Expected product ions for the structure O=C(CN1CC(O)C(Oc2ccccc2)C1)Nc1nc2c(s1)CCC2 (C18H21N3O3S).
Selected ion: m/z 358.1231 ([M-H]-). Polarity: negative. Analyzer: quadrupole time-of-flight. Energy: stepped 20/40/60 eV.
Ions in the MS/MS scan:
93.035 44 | 105.046 5 | 112.023 3 | 138.026 4 | 139.034 30 | 220.055 3 | 246.071 4 | 264.081 11 | 358.124 100
CCS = 192.9
